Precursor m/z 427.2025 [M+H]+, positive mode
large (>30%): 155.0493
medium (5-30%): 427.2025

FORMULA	C27H26N2O3
FRAGMENTS	155.0493 C11H7O+
SMILES	Cc1c(C(=O)c2cccc3ccccc23)c2cccc3c2n1C(CN1CCOCC1)CO3
INSTRUMENT	Orbitrap ID-X
COLLISION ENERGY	NCE 20%
